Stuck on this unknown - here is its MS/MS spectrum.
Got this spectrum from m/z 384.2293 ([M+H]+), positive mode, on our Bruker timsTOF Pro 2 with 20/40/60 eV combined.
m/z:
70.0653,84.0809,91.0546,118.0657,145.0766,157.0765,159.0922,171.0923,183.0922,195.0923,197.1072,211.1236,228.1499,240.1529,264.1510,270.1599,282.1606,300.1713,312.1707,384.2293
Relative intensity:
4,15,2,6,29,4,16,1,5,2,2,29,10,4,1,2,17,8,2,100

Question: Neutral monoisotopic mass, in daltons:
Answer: 383.2209
Question: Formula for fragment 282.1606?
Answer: C17H20N3O+
Question: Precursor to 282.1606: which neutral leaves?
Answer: C5H10O2
Question: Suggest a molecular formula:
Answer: C22H29N3O3
Question: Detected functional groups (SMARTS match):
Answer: amide; benzene ring; piperidine; imidazole
Question: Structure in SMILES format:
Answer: O=C(CCOC1CCOCC1)N1CCCCC1c1nc(-c2ccccc2)c[nH]1
Question: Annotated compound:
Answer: 3-(oxan-4-yloxy)-1-[2-(4-phenyl-1H-imidazol-2-yl)piperidin-1-yl]propan-1-one
